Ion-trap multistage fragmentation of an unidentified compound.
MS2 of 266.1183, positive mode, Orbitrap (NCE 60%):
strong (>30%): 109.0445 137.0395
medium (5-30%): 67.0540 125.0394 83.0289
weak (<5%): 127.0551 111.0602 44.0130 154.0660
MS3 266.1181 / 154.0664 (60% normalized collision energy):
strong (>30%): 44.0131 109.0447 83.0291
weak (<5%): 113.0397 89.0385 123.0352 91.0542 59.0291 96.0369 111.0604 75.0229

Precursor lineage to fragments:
C14H17FNO3+, minus C6H8O2 gives C8H9FNO+
Which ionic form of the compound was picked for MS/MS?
[M+H]+
Identify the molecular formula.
C14H16FNO3
Resolved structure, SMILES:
Cc1ccc(F)cc1C(=O)NC1CCC(C(=O)O)C1
